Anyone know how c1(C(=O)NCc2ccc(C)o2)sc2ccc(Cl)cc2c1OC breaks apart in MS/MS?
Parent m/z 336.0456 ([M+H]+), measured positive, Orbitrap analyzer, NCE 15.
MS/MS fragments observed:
mz;I;Annotation
95.0488;100;C6H7O+
224.9773;64;C10H6ClO2S+
242.0040;36;C10H9ClNO2S+
254.0041;8;C11H9ClNO2S+
257.9779;3;C13H5ClNOS+
336.0442;4;C16H15ClNO3S+
